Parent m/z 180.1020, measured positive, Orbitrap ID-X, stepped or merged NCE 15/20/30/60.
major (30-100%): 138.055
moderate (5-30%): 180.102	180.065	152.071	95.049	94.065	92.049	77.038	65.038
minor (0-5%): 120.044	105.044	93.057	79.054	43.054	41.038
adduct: [M+H]+
neutral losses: C2H4 (ethylene) to 152.071; C3H6 (propene) to 138.055; C4H8O2 (C4H8O2) to 92.049
formula: C10H13NO2
groups: carboxylic acid; aniline nitrogen; benzene ring
name: 3-[(propan-2-yl)amino]benzoic acid
smiles: CC(C)Nc1cccc(C(=O)O)c1
